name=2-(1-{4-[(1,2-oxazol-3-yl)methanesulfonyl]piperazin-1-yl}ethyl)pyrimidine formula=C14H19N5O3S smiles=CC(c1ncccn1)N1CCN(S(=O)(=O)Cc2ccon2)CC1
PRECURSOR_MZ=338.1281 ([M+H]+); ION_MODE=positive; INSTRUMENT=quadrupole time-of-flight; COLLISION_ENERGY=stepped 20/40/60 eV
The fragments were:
* 81.045 / 0.06 <C4H5N2+>
* 84.069 / 0.03 <C4H8N2+>
* 84.081 / 0.02 <C5H10N+>
* 85.077 / 0.16 <C4H9N2+>
* 87.092 / 0.02 <C4H11N2+>
* 97.077 / 0.05
* 107.061 / 0.25 <C6H7N2+>
* 108.068 / 0.13 <C6H8N2+>
* 112.100 / 0.03 <C6H12N2+>
* 113.108 / 0.06 <C6H13N2+>
* 136.087 / 0.04 <C7H10N3+>
* 150.103 / 0.07 <C8H12N3+>
* 193.145 / 0.21 <C10H17N4+>
* 258.091 / 0.24 <C10H16N3O3S+>
* 338.129 / 1.00 <C14H20N5O3S+>
